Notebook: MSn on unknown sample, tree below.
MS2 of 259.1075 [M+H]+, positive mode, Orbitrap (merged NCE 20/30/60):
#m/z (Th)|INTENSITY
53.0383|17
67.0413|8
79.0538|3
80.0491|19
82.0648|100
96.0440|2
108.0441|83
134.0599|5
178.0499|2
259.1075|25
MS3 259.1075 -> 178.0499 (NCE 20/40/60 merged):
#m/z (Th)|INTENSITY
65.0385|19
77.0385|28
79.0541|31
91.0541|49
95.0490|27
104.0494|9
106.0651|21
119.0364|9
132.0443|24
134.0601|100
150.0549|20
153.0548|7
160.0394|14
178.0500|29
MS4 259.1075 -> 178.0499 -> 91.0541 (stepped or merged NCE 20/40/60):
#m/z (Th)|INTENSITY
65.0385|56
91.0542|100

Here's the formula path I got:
C14H15N2O3+ -(C5H7N)-> C9H8NO3+ -(C2HNO3)-> C7H7+
{"formula": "C14H14N2O3", "smiles": "Cc1cc(NC(=O)c2cccn2C)ccc1C(=O)O", "name": "2-methyl-4-(1-methyl-1H-pyrrole-2-amido)benzoic acid"}
